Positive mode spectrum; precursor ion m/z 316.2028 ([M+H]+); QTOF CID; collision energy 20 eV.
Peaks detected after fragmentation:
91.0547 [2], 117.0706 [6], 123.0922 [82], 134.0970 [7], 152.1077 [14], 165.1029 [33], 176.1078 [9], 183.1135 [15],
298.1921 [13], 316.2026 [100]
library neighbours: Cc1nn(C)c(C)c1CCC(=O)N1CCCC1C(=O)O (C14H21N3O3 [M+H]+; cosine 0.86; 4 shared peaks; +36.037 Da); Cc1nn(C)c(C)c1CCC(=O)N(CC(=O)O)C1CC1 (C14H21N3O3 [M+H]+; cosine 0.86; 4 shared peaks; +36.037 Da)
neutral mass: 315.1947
formula: C18H25N3O2
fragments: 298.1921 C18H24N3O+, 176.1078 C11H14NO+, 165.1029 C9H13N2O+, 152.1077 C9H14NO+, 134.0970 C9H12N+, 123.0922 C7H11N2+, 117.0706 C9H9+
diagnostic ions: 91.0547 = benzyl/tropylium
smiles: c1(CC(O)CNC(=O)CC(C)c2c(C)n[nH]c2C)ccccc1
